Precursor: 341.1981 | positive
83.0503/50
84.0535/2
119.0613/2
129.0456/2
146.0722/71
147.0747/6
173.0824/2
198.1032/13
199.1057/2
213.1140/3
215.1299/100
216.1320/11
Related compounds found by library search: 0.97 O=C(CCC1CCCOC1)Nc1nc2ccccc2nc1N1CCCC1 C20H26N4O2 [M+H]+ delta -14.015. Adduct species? [M+H]+. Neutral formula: C19H24N4O2. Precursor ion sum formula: C19H25N4O2+. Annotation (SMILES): C1CC(CC(=O)Nc2nc3ccccc3nc2N2CCCC2)CCO1. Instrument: Bruker timsTOF Pro 2. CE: 40 eV. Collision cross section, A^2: 188.1.
